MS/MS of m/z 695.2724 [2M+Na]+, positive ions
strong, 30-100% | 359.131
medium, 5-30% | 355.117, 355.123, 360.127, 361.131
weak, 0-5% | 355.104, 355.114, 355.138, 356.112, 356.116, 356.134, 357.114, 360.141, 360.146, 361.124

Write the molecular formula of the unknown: C16H21FN4OS
Which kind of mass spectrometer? Bruker timsTOF Pro 2
Collision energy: 20 eV
Collision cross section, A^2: 255.0
